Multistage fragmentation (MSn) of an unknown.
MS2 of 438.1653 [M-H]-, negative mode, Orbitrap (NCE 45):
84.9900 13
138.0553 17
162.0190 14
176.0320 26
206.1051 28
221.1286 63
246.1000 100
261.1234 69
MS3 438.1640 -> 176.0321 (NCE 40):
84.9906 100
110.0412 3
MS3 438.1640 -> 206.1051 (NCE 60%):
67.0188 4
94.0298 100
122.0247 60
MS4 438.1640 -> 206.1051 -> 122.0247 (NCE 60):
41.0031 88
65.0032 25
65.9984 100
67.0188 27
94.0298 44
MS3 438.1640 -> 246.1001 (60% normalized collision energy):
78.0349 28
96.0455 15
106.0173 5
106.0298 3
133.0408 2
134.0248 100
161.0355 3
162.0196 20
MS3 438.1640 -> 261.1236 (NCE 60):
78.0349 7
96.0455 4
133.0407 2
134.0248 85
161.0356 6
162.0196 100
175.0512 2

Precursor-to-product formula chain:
C21H23F3N3O4- -(C10H9F3NO2)-> C11H14N2O2- -(C5H10N)-> C6H4NO2-
C21H23F3N3O4- -(C8H9F3NO)-> C13H14N2O3-
C21H23F3N3O4- -(C7H6F3NO)-> C14H17N2O3-
Formula	C21H24F3N3O4
Smiles	COc1cn(CC(=O)Nc2ccc(OC(F)(F)F)cc2)c(CN2CCCCC2)cc1=O
